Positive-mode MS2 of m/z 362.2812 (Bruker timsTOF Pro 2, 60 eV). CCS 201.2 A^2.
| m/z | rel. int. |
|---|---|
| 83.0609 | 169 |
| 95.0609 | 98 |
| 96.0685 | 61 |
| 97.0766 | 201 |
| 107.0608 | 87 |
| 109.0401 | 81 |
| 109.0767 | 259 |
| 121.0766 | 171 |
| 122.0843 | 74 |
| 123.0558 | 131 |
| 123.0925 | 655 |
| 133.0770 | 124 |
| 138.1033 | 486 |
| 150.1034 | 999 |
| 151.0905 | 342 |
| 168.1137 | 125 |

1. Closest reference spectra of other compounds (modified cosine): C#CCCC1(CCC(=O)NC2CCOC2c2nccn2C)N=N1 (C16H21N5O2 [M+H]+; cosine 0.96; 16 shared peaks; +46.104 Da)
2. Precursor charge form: [M+H]+
3. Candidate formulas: C14H35N9S (+0.9 ppm), C21H35N3O2 (+2.8 ppm), C18H39N3O2S (-6.6 ppm), C14H32FN9O (+7.0 ppm); 11 CHNOPSFCl formulas within 10 ppm
4. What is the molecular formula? C21H35N3O2
5. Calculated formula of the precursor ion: C21H36N3O2+
6. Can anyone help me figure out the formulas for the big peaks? 150.1034 C8H12N3+, 138.1033 C7H12N3+, 123.0925 C7H11N2+, 123.0558 C6H7N2O+, 121.0766 C7H9N2+, 109.0767 C6H9N2+, 97.0766 C5H9N2+, 83.0609 C4H7N2+
7. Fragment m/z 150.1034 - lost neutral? C13H24O2
8. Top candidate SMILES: CCC(C)(C)C1CCC(CC(=O)NC2CCOC2c2nccn2C)CC1
